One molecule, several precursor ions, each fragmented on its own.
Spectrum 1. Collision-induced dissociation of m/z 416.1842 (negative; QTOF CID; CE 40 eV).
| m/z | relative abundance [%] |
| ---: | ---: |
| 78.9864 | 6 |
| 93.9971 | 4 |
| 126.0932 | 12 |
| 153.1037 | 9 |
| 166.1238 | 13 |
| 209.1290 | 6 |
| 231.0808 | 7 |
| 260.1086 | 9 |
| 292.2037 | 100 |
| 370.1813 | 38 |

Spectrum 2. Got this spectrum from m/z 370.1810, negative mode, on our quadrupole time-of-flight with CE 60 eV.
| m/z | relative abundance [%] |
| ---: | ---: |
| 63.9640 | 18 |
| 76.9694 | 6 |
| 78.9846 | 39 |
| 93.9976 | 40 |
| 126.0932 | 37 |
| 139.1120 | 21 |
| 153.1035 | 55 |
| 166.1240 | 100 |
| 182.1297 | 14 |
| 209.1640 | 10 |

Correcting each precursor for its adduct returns 371.1860 from 416.1842 as [M+HCOO]-; 371.1883 from 370.1810 as [M-H]-.
Q: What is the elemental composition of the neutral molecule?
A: C17H29N3O4S
Q: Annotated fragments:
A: from the [M-H]- precursor, 166.1240 C10H16NO-; 153.1035 C8H13N2O-; 126.0932 C7H12NO-; 93.9976 CH4NO2S-; 78.9846 CH3O2S-
Q: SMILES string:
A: CS(=O)(=O)N1CCC(CNC(=O)C2CN(C(=O)C3CCCCC3)C2)C1
